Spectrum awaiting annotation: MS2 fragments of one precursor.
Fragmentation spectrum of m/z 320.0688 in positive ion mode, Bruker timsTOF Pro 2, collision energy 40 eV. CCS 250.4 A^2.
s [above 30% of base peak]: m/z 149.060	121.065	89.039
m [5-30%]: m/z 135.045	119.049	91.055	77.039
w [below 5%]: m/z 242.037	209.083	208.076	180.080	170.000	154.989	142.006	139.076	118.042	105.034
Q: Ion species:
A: [M+H]+
Q: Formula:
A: C16H14ClNO4
Q: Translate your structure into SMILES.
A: COCc1cccc(C(=O)Nc2ccc(C(=O)O)c(Cl)c2)c1
